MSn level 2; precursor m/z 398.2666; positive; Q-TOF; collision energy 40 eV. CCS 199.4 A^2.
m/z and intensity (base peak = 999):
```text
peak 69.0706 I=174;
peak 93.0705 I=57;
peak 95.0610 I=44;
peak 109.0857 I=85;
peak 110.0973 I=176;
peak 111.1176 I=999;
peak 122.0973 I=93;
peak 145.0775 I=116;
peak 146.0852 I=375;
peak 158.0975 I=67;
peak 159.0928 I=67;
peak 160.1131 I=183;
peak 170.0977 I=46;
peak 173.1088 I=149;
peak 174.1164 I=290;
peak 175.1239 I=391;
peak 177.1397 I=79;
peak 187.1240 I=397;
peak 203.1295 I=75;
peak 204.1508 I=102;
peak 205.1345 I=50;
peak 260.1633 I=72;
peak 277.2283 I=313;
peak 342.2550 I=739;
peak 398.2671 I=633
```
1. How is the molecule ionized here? [M+H]+
2. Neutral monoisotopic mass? 397.2590
3. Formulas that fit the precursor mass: C21H31N7O (+0.8 ppm), C19H41FNO2PS (+3.4 ppm), C16H37FN5O3P (-6.2 ppm), C19H38F2NO3P (+9.0 ppm); 36 CHNOPSFCl formulas within 10 ppm
4. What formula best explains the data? C21H31N7O
5. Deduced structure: CC1(C(=O)NCC23CCCC2CN(c2ccc4nnnn4n2)C3)CCCCCC1
